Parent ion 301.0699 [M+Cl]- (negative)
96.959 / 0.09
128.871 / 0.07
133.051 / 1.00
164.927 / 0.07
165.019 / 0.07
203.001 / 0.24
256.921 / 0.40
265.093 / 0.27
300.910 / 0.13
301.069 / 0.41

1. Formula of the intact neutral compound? C11H14N4O4
2. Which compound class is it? Nucleosides, nucleotides, and analogues / Imidazole4,5-cpyridine ribonucleosides and ribonucleotides
3. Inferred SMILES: Nc1nccc2c1ncn2C1OC(CO)C(O)C1O
4. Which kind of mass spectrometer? Orbitrap ID-X
5. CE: 20% (normalized)
